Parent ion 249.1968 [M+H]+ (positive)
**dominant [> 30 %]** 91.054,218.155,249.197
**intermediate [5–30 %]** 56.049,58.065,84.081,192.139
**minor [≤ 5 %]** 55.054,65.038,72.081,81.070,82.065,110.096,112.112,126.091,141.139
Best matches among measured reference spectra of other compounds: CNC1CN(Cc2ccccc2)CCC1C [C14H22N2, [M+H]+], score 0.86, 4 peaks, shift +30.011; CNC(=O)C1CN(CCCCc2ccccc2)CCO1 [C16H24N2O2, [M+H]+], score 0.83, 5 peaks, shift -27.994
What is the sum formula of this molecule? C15H24N2O
Precursor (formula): C15H25N2O+
Peaks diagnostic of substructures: 91.054 = benzyl/tropylium; 84.081 = tetrahydropyridinium (piperidine type)
How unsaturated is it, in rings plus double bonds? 5
Structure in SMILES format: CNCCN1CCC(OCc2ccccc2)CC1
MS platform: Orbitrap ID-X
Collision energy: NCE 20/30/60 merged
